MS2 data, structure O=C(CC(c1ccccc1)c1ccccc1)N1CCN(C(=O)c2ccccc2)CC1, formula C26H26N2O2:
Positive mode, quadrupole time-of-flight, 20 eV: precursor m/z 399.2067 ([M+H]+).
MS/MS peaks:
BEGIN PEAKS
> 105.0339/12.8
> 167.0860/11.9
> 191.1187/100.0
> 399.2078/27.6
END PEAKS
